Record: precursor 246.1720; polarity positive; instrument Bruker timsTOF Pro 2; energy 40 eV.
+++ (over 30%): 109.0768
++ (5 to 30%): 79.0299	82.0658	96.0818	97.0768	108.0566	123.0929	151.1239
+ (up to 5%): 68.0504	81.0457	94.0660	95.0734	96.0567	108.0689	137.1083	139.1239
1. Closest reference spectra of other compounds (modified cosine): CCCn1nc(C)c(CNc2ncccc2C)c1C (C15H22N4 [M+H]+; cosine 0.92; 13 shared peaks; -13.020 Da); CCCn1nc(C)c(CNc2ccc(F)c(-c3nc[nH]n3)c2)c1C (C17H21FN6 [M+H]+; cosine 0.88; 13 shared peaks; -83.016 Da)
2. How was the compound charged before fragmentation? [M+H]+
3. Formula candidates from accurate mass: C10H20FN5O (-1.9 ppm), C13H19N5 (+2.8 ppm), C12H24ClN3 (-4.7 ppm), C12H23NO4 (+8.2 ppm)
4. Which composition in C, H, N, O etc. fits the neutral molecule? C13H19N5
5. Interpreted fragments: 151.1239 C9H15N2+; 123.0929 C7H11N2+; 109.0768 C6H9N2+; 108.0566 C5H6N3+; 97.0768 C5H9N2+
6. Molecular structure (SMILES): c1cncc(NCc2c(C)nn(CCC)c2C)n1
7. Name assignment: N-[(3,5-dimethyl-1-propyl-1H-pyrazol-4-yl)methyl]pyrazin-2-amine
